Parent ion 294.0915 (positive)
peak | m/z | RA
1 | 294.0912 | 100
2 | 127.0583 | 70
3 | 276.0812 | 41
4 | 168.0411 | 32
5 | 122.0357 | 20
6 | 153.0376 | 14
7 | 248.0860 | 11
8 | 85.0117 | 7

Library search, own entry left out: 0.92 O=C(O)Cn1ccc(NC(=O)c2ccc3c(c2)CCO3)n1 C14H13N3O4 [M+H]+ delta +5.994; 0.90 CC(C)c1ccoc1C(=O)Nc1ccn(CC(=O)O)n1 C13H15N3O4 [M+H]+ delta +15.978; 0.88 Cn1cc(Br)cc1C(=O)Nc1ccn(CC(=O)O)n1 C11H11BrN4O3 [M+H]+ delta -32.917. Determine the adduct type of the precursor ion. [M+H]+. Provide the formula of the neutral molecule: C13H15N3O3S. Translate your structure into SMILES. C(C(=O)O)n1ccc(NC(=O)c2ccc(CCC)s2)n1. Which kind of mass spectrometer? Bruker timsTOF Pro 2. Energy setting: 20 eV. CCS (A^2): 171.9.
